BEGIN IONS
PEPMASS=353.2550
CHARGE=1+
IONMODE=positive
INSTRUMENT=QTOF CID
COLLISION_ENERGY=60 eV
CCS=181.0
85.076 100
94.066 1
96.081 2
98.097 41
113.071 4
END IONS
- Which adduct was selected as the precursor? [M+H]+
- From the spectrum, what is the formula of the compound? C18H32N4O3
- Can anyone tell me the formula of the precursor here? C18H33N4O3+
- Annotate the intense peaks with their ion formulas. 113.071 C5H9N2O+, 98.097 C6H12N+, 85.076 C4H9N2+
- Annotation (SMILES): CC1CN(CC2CCN(C(=O)CN3CCNCC3=O)CC2)CC(C)O1
